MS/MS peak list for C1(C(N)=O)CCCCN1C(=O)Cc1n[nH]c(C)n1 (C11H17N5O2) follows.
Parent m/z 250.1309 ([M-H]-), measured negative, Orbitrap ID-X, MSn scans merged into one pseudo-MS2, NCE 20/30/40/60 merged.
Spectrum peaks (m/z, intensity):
41.9984 5
65.9985 23
66.0348 6
82.0411 17
94.0412 11
96.0568 18
112.0517 6
120.0443 18
121.0521 13
122.0360 35
123.0678 6
153.0669 12
189.0657 7
232.1204 100
233.1044 9
250.1305 7
